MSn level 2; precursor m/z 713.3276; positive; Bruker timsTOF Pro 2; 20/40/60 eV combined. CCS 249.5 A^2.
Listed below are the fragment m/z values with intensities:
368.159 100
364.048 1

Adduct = [2M+Na]+
Formula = C18H23N3O4
Fragments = 368.159 C18H23N3NaO4+
